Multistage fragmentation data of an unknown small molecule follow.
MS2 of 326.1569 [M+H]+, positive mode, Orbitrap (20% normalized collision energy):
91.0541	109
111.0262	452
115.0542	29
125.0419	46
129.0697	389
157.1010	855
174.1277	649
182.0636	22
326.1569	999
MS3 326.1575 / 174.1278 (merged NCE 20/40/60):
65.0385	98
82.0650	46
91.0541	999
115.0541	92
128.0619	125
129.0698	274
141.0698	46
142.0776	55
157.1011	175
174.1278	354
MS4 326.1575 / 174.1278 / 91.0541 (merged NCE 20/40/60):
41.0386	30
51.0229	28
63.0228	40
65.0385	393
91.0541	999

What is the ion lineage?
C20H24NOS+, minus C8H8OS gives C12H16N+, minus C5H9N gives C7H7+
Q: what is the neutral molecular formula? C20H23NOS. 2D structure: Cc1ccsc1CCC(=O)N1CC2(CC(c3ccccc3)C2)C1.
